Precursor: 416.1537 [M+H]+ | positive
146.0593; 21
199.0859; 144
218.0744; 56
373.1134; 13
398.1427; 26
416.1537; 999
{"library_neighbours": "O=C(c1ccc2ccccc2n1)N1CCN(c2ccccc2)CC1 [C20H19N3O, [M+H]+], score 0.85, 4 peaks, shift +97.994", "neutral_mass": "415.1467", "formula": "C23H21N5OS", "fragments": "218.0744 C11H12N3S+; 199.0859 C12H11N2O+", "smiles": "O=C(c1ccc2ccccc2n1)N1CCN(c2ccc(-c3nc(C)cs3)cn2)CC1", "name": "2-{4-[5-(4-METHYL-1,3-THIAZOL-2-YL)PYRIDIN-2-YL]PIPERAZINE-1-CARBONYL}QUINOLINE", "instrument": "Orbitrap ID-X", "collision_energy": "20% (normalized)"}
